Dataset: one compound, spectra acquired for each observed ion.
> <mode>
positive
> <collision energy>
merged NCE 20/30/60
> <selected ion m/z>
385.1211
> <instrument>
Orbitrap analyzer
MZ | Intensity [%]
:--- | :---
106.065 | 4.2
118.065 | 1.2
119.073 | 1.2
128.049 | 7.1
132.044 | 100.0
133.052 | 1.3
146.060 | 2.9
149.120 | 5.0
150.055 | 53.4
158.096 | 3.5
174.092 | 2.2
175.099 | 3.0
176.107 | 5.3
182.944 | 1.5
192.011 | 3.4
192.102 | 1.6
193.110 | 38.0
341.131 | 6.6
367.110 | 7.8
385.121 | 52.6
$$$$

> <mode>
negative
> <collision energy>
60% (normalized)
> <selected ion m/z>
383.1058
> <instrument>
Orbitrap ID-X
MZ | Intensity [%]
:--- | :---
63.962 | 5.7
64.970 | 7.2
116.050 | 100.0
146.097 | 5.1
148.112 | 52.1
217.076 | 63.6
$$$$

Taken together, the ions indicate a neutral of 384.1138 from 385.1211 as [M+H]+; 384.1131 from 383.1058 as [M-H]-.
1. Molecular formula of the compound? C20H20N2O4S
2. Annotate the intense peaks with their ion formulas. from the [M-H]- precursor, 148.112 C10H14N-, 146.097 C10H12N-, 116.050 C8H6N-, 64.970 HO2S-, 63.962 O2S-
3. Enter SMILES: CCCCN(c1ccccc1C(=O)O)S(=O)(=O)c1cccc2cccnc12
4. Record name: 2-[butyl(quinolin-8-ylsulfonyl)amino]benzoic acid
